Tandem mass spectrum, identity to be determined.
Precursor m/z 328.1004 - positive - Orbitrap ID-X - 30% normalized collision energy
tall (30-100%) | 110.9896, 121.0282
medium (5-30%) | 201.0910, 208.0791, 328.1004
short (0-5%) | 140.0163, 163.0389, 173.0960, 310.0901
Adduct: [M+H]+
Precursor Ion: C18H18NO3S+
Fragments: 310.0901 C18H16NO2S+, 208.0791 C11H14NOS+, 201.0910 C13H13O2+, 121.0282 C7H5O2+, 110.9896 C5H3OS+
Neutral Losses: H2O (water) to 310.0901
Formula: C18H17NO3S
Rdbe: 11
Smiles: O=C1CC2(CCN(C(=O)c3cccs3)CC2)Oc2ccccc21
